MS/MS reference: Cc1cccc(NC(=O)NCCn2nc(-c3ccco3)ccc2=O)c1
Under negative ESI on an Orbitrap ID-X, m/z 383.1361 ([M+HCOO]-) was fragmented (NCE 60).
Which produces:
strong (>30%): 44.9979
medium (5-30%): 106.0662 [C7H8N-] 161.0358 [C8H5N2O2-]
weak (<5%): 41.9982 [CNO-]
